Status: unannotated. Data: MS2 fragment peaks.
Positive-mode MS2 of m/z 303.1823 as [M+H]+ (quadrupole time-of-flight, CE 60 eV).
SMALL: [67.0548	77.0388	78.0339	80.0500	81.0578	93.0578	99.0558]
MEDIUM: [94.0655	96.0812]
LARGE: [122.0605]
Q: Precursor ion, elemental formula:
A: C16H23N4O2+
Q: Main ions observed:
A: 122.0605 C7H8NO+, 96.0812 C6H10N+, 94.0655 C6H8N+
Q: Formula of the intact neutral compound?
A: C16H22N4O2
Q: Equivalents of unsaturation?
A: 8
Q: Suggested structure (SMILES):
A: C(c1nnc(C)o1)C1CCC(NC(=O)c2ccc(C)n2C)C1
